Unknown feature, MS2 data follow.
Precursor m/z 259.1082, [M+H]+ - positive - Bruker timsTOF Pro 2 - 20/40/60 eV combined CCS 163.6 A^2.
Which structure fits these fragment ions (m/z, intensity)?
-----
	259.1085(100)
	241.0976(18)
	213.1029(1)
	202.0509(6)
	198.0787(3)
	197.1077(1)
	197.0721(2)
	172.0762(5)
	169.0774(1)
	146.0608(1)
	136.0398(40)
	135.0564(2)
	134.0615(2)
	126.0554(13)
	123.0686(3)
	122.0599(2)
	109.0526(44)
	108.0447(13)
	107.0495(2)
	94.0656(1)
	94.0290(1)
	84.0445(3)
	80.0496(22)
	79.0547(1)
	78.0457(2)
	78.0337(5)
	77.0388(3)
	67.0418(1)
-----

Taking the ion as [M+H]+, the neutral mass is 259.1082 - 1.0073 = 258.1009 Da.
Mass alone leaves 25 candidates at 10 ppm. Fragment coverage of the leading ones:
C14H14N2O3 +1.9 ppm, 94%
C8H15N6O2P +5.9 ppm, 92%
C7H11FN8O2 +7.8 ppm, 84%
Assigning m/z 197.1077 as C13H13N2+ works for C14H14N2O3; the same peak has no subformula in C8H15N6O2P.
Record: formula C14H14N2O3; mass accuracy +1.9 ppm; RDBE 9; chosen by fragment support.
Explaining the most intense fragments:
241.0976 C14H13N2O2+, loss of water (H2O)
198.0787 C12H10N2O+, loss of C2H5O2
136.0398 C7H6NO2+, loss of C7H9NO
109.0526 C6H7NO+, loss of C8H8NO2
108.0447 C6H6NO+, loss of C8H9NO2
80.0496 C5H6N+, loss of C9H9NO3
78.0337 C5H4N+, loss of C9H11NO3
Structural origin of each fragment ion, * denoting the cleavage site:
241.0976 *c1ccc(C)cc1NC(=O)c1ccn(C)c(=O)c1
136.0398 *C(=O)c1ccn(C)c(=O)c1
109.0526 *c1ccn(C)c(=O)c1
108.0447 *c1ccn(C)c(=O)c1
Annotation: Cc1ccc(O)c(NC(=O)c2ccn(C)c(=O)c2)c1, C14H14N2O3
